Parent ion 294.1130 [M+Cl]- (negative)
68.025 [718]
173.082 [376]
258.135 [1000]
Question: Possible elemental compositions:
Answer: C13H17N5O (+1.1 ppm), C13H25NS2 (+2.9 ppm), C10H18FN5O2 (-3.3 ppm)
Question: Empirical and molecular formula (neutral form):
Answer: C13H17N5O
Question: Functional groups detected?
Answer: amide, primary amine, benzene ring
Question: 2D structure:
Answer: CC(CN)C(=O)Nc1cccc(Cn2cncn2)c1
Question: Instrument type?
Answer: Orbitrap ID-X
Question: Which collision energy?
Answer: NCE 15/20/60 merged
